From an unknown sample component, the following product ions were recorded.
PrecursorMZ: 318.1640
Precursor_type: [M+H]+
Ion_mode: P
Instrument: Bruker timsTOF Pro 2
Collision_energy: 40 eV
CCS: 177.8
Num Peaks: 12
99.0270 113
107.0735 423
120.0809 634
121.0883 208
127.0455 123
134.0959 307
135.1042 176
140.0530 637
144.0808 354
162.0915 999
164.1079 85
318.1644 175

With [M+H]+ as the ion type, we get M = 318.1640 - 1.0073 = 317.1567.
The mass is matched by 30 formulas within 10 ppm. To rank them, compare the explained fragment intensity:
C17H23N3OS +1.7 ppm, 100%
C14H24FN3O2S -1.9 ppm, 91%
C15H28NO2PS -3.5 ppm, 91%
Chosen: C17H23N3OS. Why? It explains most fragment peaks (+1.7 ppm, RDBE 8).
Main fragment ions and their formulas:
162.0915 C10H12NO+, loss of C7H12N2S
144.0808 C10H10N+, loss of C7H14N2OS
140.0530 C7H10NS+, loss of C10H14N2O
134.0959 C9H12N+, loss of C8H12N2OS
120.0809 C8H10N+, loss of C9H14N2OS
Cleaved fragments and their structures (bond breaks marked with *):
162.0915 *C(=O)c1ccc(C)nc1C(C)C
140.0530 *CCc1sc(C)nc1C
134.0959 *c1ccc(C)nc1C(C)C
Output: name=N-[2-(2,4-dimethyl-1,3-thiazol-5-yl)ethyl]-6-methyl-2-(propan-2-yl)pyridine-3-carboxamide; formula=C17H23N3OS; smiles=c1(CCNC(=O)c2ccc(C)nc2C(C)C)sc(C)nc1C
